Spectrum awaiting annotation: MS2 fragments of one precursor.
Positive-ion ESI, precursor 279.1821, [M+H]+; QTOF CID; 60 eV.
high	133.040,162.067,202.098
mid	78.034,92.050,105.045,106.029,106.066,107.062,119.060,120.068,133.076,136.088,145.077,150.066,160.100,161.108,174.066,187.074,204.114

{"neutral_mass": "278.1743", "precursor_ion": "C14H23N4O2+", "fragments": "204.114 C11H14N3O+; 202.098 C11H12N3O+; 162.067 C8H8N3O+; 133.076 C8H9N2+; 133.040 C7H5N2O+; 120.068 C7H8N2+; 119.060 C7H7N2+; 107.062 C6H7N2+", "formula": "C14H22N4O2", "rdbe": "6", "groups": "alcohol, urea, pyridine, pyrrolidine", "smiles": "C(=O)(NCc1ccc(N2CCCC2)nc1)NCC(C)O"}
